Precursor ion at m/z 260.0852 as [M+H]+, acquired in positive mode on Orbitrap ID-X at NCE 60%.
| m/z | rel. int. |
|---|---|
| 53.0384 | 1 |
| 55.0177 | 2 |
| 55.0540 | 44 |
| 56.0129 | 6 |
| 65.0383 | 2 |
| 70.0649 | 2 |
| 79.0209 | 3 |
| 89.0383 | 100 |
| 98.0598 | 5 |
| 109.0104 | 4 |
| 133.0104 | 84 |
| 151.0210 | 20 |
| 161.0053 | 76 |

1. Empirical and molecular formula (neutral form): C13H13N3OS
2. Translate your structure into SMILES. O=C(c1ccc(-c2csnn2)cc1)N1CCCC1
